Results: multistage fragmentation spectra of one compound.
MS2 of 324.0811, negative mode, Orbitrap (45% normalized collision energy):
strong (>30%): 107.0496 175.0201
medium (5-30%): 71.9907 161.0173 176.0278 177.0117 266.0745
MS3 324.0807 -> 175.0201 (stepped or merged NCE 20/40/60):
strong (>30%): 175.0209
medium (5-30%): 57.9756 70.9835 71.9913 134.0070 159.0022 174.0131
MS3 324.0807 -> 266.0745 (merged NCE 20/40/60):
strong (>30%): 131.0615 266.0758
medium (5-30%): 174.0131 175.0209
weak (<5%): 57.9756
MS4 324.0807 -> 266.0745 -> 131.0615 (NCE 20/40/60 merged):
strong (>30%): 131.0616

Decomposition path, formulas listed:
C17H14N3O2S- -(C2H2O2)-> C15H12N3S-
{"adduct": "[M-H]-", "formula": "C17H15N3O2S", "smiles": "Cc1ccccc1OCC(=O)Nc1nc(-c2ccncc2)cs1"}
